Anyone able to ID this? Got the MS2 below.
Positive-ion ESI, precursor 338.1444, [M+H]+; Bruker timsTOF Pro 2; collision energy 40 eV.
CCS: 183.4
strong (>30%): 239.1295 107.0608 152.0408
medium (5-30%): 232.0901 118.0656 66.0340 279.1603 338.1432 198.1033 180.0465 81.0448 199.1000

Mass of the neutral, [M+H]+ basis: 338.1444 - 1.0073 = 337.1371 Da
Formula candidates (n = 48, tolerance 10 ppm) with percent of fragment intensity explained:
C15H20FN5OS -0.4 ppm, 97%
C17H24ClN3S -2.4 ppm, 100%
C18H19N5S +3.0 ppm, 100%
C15H17F2N5O2 +6.2 ppm, 96%
C20H20ClN3 +7.6 ppm, 96%
Rather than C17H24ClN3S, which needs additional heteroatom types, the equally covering C18H19N5S is selected (+3.0 ppm, RDBE 12).
So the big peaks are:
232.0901 C12H14N3S+, loss of C6H6N2
198.1033 C12H12N3+, loss of C6H8N2S
107.0608 C6H7N2+, loss of C12H13N3S
It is 2,4-dimethyl-6-{[5-(4-methylphenyl)-4-(prop-2-en-1-yl)-4H-1,2,4-triazol-3-yl]sulfanyl}pyrimidine, C18H19N5S; SMILES string C=CCn1c(Sc2cc(C)nc(C)n2)nnc1-c1ccc(C)cc1.
